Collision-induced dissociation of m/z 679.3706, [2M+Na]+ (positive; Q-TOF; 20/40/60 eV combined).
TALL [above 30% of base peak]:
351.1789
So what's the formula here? C18H24N4O2. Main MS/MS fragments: 351.1789 C18H24N4NaO2+.
